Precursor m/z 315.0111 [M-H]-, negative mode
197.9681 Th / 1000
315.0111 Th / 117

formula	C11H12N2O5S2
fragments	197.9681 C7H4NO2S2-
smiles	CC(O)C(NS(=O)(=O)c1ccc2ncsc2c1)C(=O)O
instrument	Orbitrap ID-X
collision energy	20% (normalized)
